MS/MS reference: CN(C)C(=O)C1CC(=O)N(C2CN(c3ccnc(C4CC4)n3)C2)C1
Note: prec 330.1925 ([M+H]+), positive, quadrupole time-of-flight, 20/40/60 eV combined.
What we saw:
[330.1931,999] [148.0878,440] [174.1031,312] [119.0609,184] [140.0714,68] [80.0496,52] [312.1819,47] [133.0638,44].
